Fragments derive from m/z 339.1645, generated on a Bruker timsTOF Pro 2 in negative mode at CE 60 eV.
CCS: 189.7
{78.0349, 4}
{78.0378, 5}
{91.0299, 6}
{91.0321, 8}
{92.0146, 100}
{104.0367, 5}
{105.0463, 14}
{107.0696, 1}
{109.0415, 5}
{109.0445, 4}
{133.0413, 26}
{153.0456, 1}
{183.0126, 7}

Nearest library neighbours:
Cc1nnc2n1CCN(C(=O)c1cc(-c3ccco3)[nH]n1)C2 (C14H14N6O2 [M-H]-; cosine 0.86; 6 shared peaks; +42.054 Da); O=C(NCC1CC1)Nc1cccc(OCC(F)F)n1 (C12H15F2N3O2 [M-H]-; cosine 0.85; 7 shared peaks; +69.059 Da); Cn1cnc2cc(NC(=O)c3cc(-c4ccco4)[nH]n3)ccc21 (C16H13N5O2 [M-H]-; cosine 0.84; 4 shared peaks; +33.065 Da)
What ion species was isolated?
[M-H]-
Elemental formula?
C16H22F2N4O2
Q: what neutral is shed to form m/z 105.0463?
C10H16F2N2O2
Contained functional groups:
tertiary amine, urea, pyridine, piperidine
Structural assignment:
O=C(Nc1cccc(OCC(F)F)n1)NC1CCN(C2CC2)CC1
